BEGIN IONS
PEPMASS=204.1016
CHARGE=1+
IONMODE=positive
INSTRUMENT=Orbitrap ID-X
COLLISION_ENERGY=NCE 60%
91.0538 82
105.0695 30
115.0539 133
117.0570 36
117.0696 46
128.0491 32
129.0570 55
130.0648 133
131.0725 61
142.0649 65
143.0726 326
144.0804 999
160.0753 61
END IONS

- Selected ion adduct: [M+H]+
- Determine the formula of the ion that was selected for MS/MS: C12H14NO2+
- Assigned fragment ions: 160.0753 C10H10NO+; 144.0804 C10H10N+; 143.0726 C10H9N+; 142.0649 C10H8N+; 131.0725 C9H9N+; 130.0648 C9H8N+; 129.0570 C9H7N+; 115.0539 C9H7+
- Peak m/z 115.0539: C9H7+
- What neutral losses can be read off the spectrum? C2H4O2 (acetic acid) to 144.0804; C3H6O2 (C3H6O2 (methyl acetate or propionic acid)) to 130.0648
- Which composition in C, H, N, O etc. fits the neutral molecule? C12H13NO2
- Deduced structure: Cc1ccc2c(ccn2CCC(=O)O)c1
- Name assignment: 3-(5-methyl-1H-indol-1-yl)propanoic acid
